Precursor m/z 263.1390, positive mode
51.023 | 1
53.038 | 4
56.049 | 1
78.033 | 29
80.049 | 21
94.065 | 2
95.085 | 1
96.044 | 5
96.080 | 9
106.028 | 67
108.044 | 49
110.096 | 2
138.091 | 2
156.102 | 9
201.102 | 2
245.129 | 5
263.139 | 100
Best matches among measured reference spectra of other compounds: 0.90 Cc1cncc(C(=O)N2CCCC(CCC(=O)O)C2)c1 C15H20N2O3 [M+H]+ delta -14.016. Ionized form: [M+H]+. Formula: C14H18N2O3. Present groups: carboxylic acid; amide; pyridine; piperidine. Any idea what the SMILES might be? O=C(O)CCC1CCCN(C(=O)c2cccnc2)C1. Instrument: Orbitrap ID-X. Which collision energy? NCE 20/30/45/60 merged.
